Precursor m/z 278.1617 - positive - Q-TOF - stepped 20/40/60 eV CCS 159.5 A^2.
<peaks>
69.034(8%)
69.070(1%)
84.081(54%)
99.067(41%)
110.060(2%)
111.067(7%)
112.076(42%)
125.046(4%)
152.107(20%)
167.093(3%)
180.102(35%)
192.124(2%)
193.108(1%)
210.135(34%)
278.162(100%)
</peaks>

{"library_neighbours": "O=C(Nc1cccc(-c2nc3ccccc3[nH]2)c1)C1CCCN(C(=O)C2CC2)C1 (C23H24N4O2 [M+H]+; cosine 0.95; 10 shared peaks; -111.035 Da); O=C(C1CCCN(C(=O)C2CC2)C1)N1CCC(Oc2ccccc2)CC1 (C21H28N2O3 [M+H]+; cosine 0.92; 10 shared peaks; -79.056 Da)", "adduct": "[M+H]+", "neutral_mass": "277.1539", "candidate_formulas": "C13H19N5O2 (+2.0 ppm), C8H20ClN9 (+5.1 ppm), C8H19F4N5O (+6.7 ppm), C12H23NO6 (+6.8 ppm); 8 CHNOPSFCl formulas within 10 ppm", "formula": "C13H19N5O2", "diagnostic_ions": "84.081 = tetrahydropyridinium (piperidine type)", "name": "1-cyclopropanecarbonyl-N-(1-methyl-1H-1,2,4-triazol-5-yl)piperidine-3-carboxamide", "smiles": "Cn1ncnc1NC(=O)C1CCCN(C(=O)C2CC2)C1"}
